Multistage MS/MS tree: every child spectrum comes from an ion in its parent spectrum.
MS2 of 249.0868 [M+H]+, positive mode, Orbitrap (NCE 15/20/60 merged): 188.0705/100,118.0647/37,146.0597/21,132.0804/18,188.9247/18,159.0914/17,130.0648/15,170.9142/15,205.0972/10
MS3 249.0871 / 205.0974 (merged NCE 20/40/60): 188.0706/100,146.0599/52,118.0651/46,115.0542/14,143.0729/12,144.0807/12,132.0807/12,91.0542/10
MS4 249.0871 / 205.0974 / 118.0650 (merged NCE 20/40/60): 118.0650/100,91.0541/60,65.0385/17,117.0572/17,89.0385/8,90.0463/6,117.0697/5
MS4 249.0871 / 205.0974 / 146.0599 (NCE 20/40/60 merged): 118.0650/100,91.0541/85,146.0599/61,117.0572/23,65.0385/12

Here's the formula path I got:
C12H13N2O4+, minus CO2 gives C11H13N2O2+, minus C3H5NO2 gives C8H8N+
C12H13N2O4+, minus CO2 gives C11H13N2O2+, minus C2H5NO gives C9H8NO+
{"formula": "C12H12N2O4", "class": "Azolidines / Imidazolidines", "smiles": "c1cccc(C2(CCC(=O)O)NC(=O)NC2=O)c1"}
